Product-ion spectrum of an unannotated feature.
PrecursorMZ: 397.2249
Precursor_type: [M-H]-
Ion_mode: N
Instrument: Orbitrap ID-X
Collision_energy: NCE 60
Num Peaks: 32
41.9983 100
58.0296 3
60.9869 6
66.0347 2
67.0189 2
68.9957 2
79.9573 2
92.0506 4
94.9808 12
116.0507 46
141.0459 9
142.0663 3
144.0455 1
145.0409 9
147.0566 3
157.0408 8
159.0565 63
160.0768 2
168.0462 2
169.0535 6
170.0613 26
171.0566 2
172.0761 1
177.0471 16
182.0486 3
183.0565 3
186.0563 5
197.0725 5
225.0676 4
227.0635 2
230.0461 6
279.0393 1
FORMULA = C22H30N4O3
SMILES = CC1(O)CCN(C2CCN(C(=O)CCNC(=O)c3cc4ccccc4[nH]3)CC2)C1
